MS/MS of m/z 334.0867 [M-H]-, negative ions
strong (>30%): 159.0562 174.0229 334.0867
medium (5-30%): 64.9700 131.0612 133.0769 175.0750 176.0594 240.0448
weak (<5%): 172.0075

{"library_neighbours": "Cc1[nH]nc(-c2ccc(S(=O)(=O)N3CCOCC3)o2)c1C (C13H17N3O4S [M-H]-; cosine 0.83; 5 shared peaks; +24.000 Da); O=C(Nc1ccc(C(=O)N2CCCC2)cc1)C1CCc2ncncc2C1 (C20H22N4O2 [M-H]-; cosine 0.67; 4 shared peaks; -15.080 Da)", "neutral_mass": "335.0940", "formula": "C15H17N3O4S", "fragments": "240.0448 C9H10N3O3S-; 174.0229 C6H8NO3S-; 159.0562 C9H7N2O-; 133.0769 C8H9N2-; 64.9700 HO2S-", "groups": "sulfonamide, furan, pyrazole", "smiles": "Cc1ccc(CNS(=O)(=O)c2ccc(-c3n[nH]c(C)c3C)o2)o1", "name": "5-(3,4-DIMETHYL-1H-PYRAZOL-5-YL)-N-[(5-METHYLFURAN-2-YL)METHYL]FURAN-2-SULFONAMIDE", "instrument": "Orbitrap ID-X", "collision_energy": "NCE 20"}
